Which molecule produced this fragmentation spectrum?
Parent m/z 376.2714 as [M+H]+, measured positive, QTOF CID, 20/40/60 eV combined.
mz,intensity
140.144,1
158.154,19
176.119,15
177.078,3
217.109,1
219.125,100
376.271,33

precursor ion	C20H34N5O2+
formula	C20H33N5O2
groups	alcohol, aniline nitrogen, urea, piperidine, pyrrolidine, pyrimidine
smiles	Cc1cc(CNC(=O)N2CCCC(CO)(C(C)C)C2)nc(N2CCCC2)n1
